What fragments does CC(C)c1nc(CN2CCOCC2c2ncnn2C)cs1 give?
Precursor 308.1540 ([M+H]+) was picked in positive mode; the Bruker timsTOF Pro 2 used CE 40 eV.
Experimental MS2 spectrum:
70.996(5)  140.054(100) [C7H10NS+]  154.069(3) [C8H12NS+]  197.075(7) [C9H13N2OS+]  225.106(16) [C11H17N2OS+].
Ion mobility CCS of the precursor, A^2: 167.1
